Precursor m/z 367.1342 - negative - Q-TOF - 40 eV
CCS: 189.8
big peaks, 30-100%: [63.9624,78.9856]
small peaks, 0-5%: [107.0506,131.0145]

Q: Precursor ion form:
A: [M-H]-
Q: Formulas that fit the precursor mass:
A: C17H24N2O5S (+2.4 ppm), C8H23F3N8OS2 (+7.2 ppm), C13H26FN4O3PS (-8.8 ppm); 95 CHNOPSFCl formulas within 10 ppm
Q: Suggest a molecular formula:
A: C17H24N2O5S
Q: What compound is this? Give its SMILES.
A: CCN(CC(=O)NC1(C)CCS(=O)(=O)C1)Cc1ccc2c(c1)OCO2
